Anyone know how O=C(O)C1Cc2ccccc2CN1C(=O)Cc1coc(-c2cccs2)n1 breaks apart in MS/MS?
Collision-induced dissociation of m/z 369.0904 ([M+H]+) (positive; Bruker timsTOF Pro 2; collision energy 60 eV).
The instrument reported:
103.055, 5 "C8H7+" / 105.070, 7 "C8H9+" / 109.011, 100 / 110.990, 16 / 115.055, 10 "C9H7+" / 117.058, 13 "C8H7N+" / 130.066, 66 "C9H8N+" / 132.081, 76 "C9H10N+" / 136.022, 6 "C7H6NS+" / 158.061, 3 "C10H8NO+"
CCS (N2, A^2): 181.1
